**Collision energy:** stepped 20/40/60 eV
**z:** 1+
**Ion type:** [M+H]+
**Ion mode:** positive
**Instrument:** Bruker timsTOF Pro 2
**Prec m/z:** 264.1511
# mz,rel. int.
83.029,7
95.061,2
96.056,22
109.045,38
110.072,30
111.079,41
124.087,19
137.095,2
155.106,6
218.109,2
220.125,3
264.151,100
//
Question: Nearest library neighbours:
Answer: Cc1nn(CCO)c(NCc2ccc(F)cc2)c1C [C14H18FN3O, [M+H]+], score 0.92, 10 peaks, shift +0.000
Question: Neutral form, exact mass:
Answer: 263.1434
Question: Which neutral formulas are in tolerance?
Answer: C14H18FN3O (+1.6 ppm), C11H19F2N3O2 (-2.7 ppm), C9H18F5N3 (+6.6 ppm), C7H15F2N9 (+7.5 ppm), C9H21N5O2S (+8.5 ppm); 10 CHNOPSFCl formulas within 10 ppm
Question: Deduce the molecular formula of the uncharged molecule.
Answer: C14H18FN3O
Question: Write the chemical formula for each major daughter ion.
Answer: 124.087 C6H10N3+; 110.072 C5H8N3+; 109.045 C7H6F+
Question: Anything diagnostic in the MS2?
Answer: 109.045 = fluorobenzyl
Question: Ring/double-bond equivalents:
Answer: 7
Question: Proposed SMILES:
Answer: Cc1nn(CCO)c(NCc2cccc(F)c2)c1C
